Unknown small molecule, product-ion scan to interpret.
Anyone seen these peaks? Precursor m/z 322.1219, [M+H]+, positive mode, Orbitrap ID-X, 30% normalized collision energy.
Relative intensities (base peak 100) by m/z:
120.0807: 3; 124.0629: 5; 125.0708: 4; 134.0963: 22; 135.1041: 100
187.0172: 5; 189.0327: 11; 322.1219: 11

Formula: C15H19N3O3S. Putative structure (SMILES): Cc1cccc(N(C)S(=O)(=O)c2cnn3c2OCCC3)c1C.
